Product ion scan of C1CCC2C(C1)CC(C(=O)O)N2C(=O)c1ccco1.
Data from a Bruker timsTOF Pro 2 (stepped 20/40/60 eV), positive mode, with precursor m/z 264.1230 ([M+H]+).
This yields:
264.1241 ... 17
218.1181 ... 100
138.0555 ... 2
135.0809 ... 3
124.1126 ... 3
112.0396 ... 10
107.0860 ... 5
95.0130 ... 89
79.0547 ... 5
